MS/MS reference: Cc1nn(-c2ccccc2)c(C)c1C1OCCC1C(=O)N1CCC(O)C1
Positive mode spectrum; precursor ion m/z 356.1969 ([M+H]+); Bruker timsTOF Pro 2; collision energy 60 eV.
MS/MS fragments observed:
69.034 | 13.5; 70.066 | 32.9; 71.049 | 15.5; 77.039 | 23.5; 86.024 | 86.1; 114.055 | 100.0; 117.057 | 48.1; 118.065 | 41.3; 130.066 | 32.8; 132.081 | 17.3; 133.078 | 20.2; 143.073 | 17.9; 144.081 | 48.0; 171.093 | 18.6; 173.107 | 86.2; 185.108 | 63.5; 197.107 | 17.9; 199.125 | 28.9; 201.102 | 64.6; 211.125 | 21.2
